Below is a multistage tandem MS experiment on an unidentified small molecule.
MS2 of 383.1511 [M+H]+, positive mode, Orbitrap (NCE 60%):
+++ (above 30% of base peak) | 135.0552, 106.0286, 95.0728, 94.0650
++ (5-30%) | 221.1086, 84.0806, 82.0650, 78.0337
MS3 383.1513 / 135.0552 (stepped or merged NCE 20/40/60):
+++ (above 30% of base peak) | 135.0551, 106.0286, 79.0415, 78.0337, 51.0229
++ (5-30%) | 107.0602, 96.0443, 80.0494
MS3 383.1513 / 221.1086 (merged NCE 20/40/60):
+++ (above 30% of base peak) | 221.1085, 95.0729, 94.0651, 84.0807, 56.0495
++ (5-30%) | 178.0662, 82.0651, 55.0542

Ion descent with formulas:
C20H20FN4O3+, minus C13H13FN2O2 gives C7H7N2O+
C20H20FN4O3+, minus C8H6N2O2 gives C12H14FN2O+
Write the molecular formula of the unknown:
C20H19FN4O3
Identify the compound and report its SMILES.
O=C(NCC(=O)N1CCC(c2noc3cc(F)ccc23)CC1)c1cccnc1
